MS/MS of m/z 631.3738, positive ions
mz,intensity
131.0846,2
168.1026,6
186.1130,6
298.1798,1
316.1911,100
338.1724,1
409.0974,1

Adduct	[2M+H]+
Formula	C19H25NO3
Rdbe	8
Smiles	Cc1ccc2c(c1)C(NC(=O)CC1CCC(C(=O)O)CC1)CC2
Instrument	Bruker timsTOF Pro 2
Collision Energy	20 eV
Ccs	250.5
